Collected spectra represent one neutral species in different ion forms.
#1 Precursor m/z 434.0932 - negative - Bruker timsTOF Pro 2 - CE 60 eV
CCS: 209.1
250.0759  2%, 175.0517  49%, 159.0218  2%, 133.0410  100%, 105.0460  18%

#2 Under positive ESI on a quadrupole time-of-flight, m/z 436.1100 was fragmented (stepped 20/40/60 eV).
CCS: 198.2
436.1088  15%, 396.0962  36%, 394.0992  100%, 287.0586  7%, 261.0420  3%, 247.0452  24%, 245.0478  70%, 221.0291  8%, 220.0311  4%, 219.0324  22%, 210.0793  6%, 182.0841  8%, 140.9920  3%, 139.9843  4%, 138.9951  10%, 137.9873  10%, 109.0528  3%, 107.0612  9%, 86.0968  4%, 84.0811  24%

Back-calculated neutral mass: 435.1005 from 434.0932 as [M-H]-; 435.1027 from 436.1100 as [M+H]+.
Elemental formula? C20H22ClN3O4S. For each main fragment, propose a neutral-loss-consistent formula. from the [M+H]+ precursor, 394.0992 C18H21ClN3O3S+; 245.0478 C13H10ClN2O+; 138.9951 C7H4ClO+; 107.0612 C6H7N2+; 84.0811 C5H10N+. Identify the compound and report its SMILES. CC(=O)Nc1ccc(NC(=O)c2cc(S(=O)(=O)N3CCCCC3)ccc2Cl)cc1.
